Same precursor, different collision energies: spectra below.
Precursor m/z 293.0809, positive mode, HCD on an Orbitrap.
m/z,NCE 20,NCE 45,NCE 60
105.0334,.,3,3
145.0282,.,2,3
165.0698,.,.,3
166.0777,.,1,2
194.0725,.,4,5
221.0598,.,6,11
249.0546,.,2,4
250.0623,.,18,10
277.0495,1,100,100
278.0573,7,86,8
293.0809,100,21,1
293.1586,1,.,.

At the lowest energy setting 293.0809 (C18H13O4+) is the base peak; at the highest, 277.0495 (C17H9O4+) is.
In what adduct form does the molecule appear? [M+H]+. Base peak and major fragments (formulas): 278.0573 C17H10O4+, 277.0495 C17H9O4+, 250.0623 C16H10O3+. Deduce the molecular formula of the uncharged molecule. C18H12O4. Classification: Phenylpropanoids and polyketides / Flavonoids. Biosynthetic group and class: Shikimates and Phenylpropanoids; Flavonoids. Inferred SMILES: COc1c(-c2ccccc2)oc2c(ccc3occc32)c1=O. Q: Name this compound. Karanjin.
